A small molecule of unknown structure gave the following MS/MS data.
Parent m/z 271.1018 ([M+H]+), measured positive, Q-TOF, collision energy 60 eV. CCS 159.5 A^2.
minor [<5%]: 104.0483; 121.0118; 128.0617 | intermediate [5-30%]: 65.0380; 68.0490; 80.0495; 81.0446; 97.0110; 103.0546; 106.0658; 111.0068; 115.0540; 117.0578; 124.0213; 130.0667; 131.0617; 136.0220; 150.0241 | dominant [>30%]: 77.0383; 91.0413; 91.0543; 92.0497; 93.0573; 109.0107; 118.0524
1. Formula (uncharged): C14H14N4S
2. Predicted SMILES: N#CCCSc1nc(C2CC2)n(-c2ccccc2)n1
